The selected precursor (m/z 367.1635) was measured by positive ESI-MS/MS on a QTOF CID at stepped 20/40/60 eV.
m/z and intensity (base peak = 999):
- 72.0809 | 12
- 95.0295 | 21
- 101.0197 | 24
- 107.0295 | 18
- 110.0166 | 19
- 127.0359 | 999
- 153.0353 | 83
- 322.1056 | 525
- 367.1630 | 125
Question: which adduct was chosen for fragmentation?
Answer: [M+H]+
Question: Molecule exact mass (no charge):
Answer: 366.1555
Question: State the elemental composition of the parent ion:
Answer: C19H22F3N2O2+
Question: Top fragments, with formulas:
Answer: 322.1056 C17H15F3NO2+; 153.0353 C8H6FO2+; 127.0359 C7H5F2+
Question: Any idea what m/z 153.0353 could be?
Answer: C8H6FO2+
Question: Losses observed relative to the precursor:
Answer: C2H7N (dimethylamine or ethylamine) to 322.1056
Question: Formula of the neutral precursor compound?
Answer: C19H21F3N2O2
Question: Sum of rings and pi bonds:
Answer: 9
Question: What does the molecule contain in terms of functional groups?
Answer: amide, methoxy, tertiary amine, benzene ring, aryl fluoride
Question: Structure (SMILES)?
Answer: COc1ccc(F)cc1C(=O)N(CCN(C)C)Cc1ccc(F)cc1F
